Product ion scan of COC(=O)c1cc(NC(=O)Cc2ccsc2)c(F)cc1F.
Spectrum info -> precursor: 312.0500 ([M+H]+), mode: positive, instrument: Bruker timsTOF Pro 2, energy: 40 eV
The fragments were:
strong (>30%): 97.0113 182.0053
medium (5-30%): 126.0156 128.0315 154.0105 156.0262 186.0366 280.0234
weak (<5%): 129.0392 152.0148 188.0523 232.0240 260.0187
